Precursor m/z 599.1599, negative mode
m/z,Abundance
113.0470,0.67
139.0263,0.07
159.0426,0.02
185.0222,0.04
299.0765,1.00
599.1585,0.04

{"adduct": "[2M-H]-", "neutral_mass": "300.0834", "formula": "C12H11F3N4O2", "fragments": "299.0765 C12H10F3N4O2-, 185.0222 C9H4F3O-, 139.0263 C4H3N4O2-, 113.0470 C3H5N4O-", "groups": "amide, benzene ring, trifluoromethyl", "smiles": "O=C(Cc1ccc(C(F)(F)F)cc1)NCc1n[nH]c(=O)[nH]1", "name": "N-[(5-oxo-4,5-dihydro-1H-1,2,4-triazol-3-yl)methyl]-2-[4-(trifluoromethyl)phenyl]acetamide", "instrument": "Bruker timsTOF Pro 2", "collision_energy": "stepped 20/40/60 eV", "ccs": "224.7"}
